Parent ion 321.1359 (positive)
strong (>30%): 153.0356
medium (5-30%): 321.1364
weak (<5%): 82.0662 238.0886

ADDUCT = [M+H]+
NEUTRAL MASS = 320.1285
FORMULA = C15H17FN4O3
NAME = 1-(5-fluoro-2-methoxybenzoyl)-3-[(1H-1,2,3-triazol-1-yl)methyl]pyrrolidin-3-ol
SMILES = COc1ccc(F)cc1C(=O)N1CCC(O)(Cn2ccnn2)C1
INSTRUMENT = Bruker timsTOF Pro 2
COLLISION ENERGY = 20 eV
CCS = 167.1
